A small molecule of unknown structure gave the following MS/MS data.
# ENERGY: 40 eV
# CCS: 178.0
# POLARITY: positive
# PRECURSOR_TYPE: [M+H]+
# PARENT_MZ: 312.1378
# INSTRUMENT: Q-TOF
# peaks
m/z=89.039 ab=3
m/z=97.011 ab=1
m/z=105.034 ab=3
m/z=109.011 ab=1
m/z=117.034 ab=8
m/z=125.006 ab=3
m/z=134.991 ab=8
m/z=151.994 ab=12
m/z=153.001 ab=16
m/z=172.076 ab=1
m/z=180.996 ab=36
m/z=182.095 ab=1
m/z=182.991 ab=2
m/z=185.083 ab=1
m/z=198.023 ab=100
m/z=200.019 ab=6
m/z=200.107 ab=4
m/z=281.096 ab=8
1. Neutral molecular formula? C14H21N3O3S
2. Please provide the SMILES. CNC1CCCN(C(=O)c2ccc(C)c(S(N)(=O)=O)c2)C1
